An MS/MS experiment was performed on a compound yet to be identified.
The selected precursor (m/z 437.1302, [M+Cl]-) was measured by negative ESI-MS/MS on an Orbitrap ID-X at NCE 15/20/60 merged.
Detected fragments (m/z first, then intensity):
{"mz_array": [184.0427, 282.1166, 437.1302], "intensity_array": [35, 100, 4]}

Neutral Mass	402.1613
Precursor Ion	C21H26ClN2O4S-
Fragments	282.1166 C14H20NO3S-
Formula	C21H26N2O4S
Rdbe	10
Groups	sulfonamide, carbamate, benzene ring
Smiles	Cc1ccc(C)c(S(=O)(=O)NC2CCCC(OC(=O)Nc3ccccc3)C2)c1
